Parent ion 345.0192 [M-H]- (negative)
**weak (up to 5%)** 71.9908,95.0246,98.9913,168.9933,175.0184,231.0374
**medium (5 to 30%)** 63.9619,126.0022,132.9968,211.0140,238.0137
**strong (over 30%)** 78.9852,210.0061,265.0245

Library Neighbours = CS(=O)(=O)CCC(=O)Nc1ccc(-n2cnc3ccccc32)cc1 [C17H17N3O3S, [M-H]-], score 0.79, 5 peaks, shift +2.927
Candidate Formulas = C9H16Cl2N4O4S (-1.3 ppm), C13H12F2N2O3S2 (+2.1 ppm), C17H7N4O3P (+2.6 ppm), C15H7FN2O7 (+7.9 ppm), C12H6N6O7 (-9.6 ppm); 141 CHNOPSFCl formulas within 10 ppm
Formula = C13H12F2N2O3S2
Rdbe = 8
Smiles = CS(=O)(=O)CCC(=O)Nc1nc(-c2ccc(F)c(F)c2)cs1
Instrument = Bruker timsTOF Pro 2
Collision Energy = 40 eV
Ccs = 175.7
